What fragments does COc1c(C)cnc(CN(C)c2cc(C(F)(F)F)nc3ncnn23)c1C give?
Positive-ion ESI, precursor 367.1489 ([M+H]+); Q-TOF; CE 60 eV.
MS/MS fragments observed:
w (up to 5%) at m/z 65.040; 66.047; 92.050; 103.055; 105.058; 106.066; 108.081; 117.058; 118.066; 135.068; 176.044; 218.065.
m (5 to 30%) at m/z 79.055; 94.042; 136.076; 150.092.
s (over 30%) at m/z 77.040; 91.055; 93.070; 120.081.
